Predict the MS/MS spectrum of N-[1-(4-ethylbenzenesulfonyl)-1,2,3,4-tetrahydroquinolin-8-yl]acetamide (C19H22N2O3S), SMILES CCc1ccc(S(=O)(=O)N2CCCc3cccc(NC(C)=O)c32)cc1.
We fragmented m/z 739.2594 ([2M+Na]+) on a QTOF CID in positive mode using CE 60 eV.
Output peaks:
m/z (Th)	Int.	annotation
147.0920	67	C9H11N2+
195.0896	142	C11H12N2Na+
197.0679	350	C10H10N2NaO+
211.0847	999	C11H12N2NaO+
Ion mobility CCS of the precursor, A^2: 258.6
